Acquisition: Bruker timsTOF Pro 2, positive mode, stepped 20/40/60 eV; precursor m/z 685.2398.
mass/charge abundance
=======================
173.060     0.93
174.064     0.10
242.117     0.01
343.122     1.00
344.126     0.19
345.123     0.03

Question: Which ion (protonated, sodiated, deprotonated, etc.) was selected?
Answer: [2M+H]+
Question: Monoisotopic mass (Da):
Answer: 342.1150
Question: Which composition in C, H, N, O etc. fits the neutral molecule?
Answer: C17H18N4O2S
Question: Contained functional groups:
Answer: amide; benzene ring; piperazine; furan
Question: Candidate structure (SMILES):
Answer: CCc1ccc2occ(C(=O)N3CCN(c4ncns4)CC3)c2c1
